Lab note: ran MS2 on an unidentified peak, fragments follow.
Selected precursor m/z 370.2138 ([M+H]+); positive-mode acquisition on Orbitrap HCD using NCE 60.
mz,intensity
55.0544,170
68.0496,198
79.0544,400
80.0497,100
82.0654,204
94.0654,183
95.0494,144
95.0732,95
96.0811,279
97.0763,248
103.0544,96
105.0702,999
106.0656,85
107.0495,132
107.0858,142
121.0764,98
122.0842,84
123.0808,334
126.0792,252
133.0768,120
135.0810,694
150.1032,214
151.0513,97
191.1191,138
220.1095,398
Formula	C21H27N3O3
Smiles	Cc1ccc(C)c(OCC(=O)N2CCC3CCC32c2nnc(C(C)C)o2)c1
